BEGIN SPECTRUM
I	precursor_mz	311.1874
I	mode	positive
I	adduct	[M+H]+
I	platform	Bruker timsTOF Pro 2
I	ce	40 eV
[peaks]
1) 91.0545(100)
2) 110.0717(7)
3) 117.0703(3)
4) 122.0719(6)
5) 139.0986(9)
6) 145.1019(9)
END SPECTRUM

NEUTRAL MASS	310.1794
PRECURSOR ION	C18H23N4O+
FRAGMENTS	145.1019 C11H13+; 139.0986 C6H11N4+; 122.0719 C6H8N3+; 110.0717 C5H8N3+; 91.0545 C7H7+
DIAGNOSTIC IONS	91.0545 = benzyl/tropylium
FORMULA	C18H22N4O
GROUPS	amide, benzene ring
SMILES	O=C(NCc1nncn1C1CC1)C1(Cc2ccccc2)CCC1
NAME	1-benzyl-N-[(4-cyclopropyl-4H-1,2,4-triazol-3-yl)methyl]cyclobutane-1-carboxamide
